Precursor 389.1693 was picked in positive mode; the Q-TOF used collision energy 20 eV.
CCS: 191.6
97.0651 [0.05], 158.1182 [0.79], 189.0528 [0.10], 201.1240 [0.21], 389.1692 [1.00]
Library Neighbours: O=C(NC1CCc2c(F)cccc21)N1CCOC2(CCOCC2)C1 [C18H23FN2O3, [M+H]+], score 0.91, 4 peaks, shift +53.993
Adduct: [M+H]+
Formula: C18H23F3N2O4
Rdbe: 7
Smiles: CC(NC(=O)N1CCOC2(CCOCC2)C1)c1ccc(OC(F)(F)F)cc1
